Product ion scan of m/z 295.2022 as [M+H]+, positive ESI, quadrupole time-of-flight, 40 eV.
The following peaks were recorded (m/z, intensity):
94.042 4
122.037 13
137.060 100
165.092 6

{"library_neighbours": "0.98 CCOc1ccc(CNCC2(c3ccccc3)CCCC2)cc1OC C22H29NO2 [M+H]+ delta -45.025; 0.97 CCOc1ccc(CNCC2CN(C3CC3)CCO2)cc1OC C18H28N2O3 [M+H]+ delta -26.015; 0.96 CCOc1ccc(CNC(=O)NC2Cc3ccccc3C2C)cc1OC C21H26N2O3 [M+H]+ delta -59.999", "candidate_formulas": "C16H26N2O3 (+2.0 ppm), C14H28F2N2S (+2.7 ppm), C9H23FN8O2 (+7.2 ppm), C16H26F4 (-7.3 ppm); 13 CHNOPSFCl formulas within 10 ppm", "formula": "C16H26N2O3", "precursor_ion": "C16H27N2O3+", "fragments": "165.092 C10H13O2+; 137.060 C8H9O2+; 122.037 C7H6O2+; 94.042 C6H6O+", "groups": "methoxy, secondary amine, tertiary amine, benzene ring, morpholine", "smiles": "CCOc1ccc(CNCC2CN(C)CCO2)cc1OC"}
